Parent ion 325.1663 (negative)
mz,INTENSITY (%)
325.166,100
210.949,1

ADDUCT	[M-H]-
CANDIDATE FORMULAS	C15H26ClF3N2 (-0.3 ppm), C13H23ClN8 (+0.5 ppm), C17H26O6 (+2.0 ppm), C18H22N4O2 (-2.1 ppm), C9H24FN8O2P (-2.5 ppm); 17 CHNOPSFCl formulas within 5 ppm
FORMULA	C18H22N4O2
INSTRUMENT	Orbitrap ID-X
COLLISION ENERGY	20% (normalized)
